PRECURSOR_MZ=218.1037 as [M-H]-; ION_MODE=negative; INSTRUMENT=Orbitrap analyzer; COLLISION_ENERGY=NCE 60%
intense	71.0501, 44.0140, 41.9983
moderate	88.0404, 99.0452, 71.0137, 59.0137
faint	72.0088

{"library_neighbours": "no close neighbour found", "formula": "C9H17NO5", "fragments": "99.0452 C5H7O2-, 88.0404 C3H6NO2-, 71.0501 C4H7O-, 71.0137 C3H3O2-, 59.0137 C2H3O2-, 44.0140 CH2NO-, 41.9983 CNO-", "np_class": "Amino acids and Peptides; Small peptides", "smiles": "OC(=O)CCNC(=O)C(O)C(C)(C)CO", "name": "pantothenic acid", "reported_from": "Caenorhabditis elegans"}
